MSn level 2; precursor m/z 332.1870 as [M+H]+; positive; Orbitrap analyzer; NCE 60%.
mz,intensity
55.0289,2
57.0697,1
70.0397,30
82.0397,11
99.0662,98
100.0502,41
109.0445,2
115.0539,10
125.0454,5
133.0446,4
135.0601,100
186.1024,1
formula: C17H22FN5O
smiles: CC(C)(C)n1ncnc1CNC(=O)NC1CCc2cc(F)ccc21
